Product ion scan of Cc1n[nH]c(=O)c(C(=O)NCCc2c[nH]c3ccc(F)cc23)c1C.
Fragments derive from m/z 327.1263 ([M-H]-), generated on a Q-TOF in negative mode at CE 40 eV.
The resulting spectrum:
{"ions": {"123.0565": [100, "C6H7N2O-"], "134.0407": [5, "C8H5FN-"], "147.0492": [15, "C9H6FN-"], "148.0517": [22, "C7H6N3O-"], "152.0815": [5, "C7H10N3O-"], "166.0632": [14, "C7H8N3O2-"], "177.0831": [81, "C10H10FN2-"]}}
